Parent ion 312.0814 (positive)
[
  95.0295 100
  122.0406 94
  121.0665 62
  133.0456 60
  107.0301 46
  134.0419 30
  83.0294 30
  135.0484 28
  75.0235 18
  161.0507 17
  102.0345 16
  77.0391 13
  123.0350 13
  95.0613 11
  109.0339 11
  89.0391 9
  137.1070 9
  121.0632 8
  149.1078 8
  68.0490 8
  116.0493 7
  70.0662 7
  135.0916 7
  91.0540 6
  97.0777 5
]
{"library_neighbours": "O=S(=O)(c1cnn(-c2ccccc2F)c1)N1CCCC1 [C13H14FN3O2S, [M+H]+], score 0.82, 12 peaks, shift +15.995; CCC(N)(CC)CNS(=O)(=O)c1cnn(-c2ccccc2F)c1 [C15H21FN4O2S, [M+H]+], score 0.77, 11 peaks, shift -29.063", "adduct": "[M+H]+", "neutral_mass": "311.0740", "candidate_formulas": "C13H14FN3O3S (+0.4 ppm), C16H10F5N (+2.5 ppm), C17H14NO3P (+9.6 ppm); 62 CHNOPSFCl formulas within 10 ppm", "formula": "C13H14FN3O3S", "smiles": "O=S(=O)(c1cnn(-c2ccccc2F)c1)N1CCC(O)C1", "instrument": "Bruker timsTOF Pro 2", "collision_energy": "60 eV", "ccs": "167.6"}
